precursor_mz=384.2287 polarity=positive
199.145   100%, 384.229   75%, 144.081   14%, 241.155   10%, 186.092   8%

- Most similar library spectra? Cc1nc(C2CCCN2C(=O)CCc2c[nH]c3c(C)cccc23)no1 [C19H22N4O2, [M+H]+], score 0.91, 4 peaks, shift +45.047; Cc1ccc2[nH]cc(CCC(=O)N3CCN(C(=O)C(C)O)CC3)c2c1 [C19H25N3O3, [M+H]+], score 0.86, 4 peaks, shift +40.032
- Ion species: [M+H]+
- Candidate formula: C22H29N3O3
- What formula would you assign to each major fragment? 241.155 C12H21N2O3+, 199.145 C10H19N2O2+, 144.081 C10H10N+
- What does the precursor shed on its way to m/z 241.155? C10H9N
- Structure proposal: Cc1ccc2[nH]cc(CCC(=O)N3CC(C)C(C(=O)N4CCOCC4)C3)c2c1
- Substance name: rac-3-(5-methyl-1H-indol-3-yl)-1-[(3R,4R)-3-methyl-4-(morpholine-4-carbonyl)pyrrolidin-1-yl]propan-1-one
- Which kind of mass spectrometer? Bruker timsTOF Pro 2
- CE: 20 eV
- CCS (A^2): 197.3
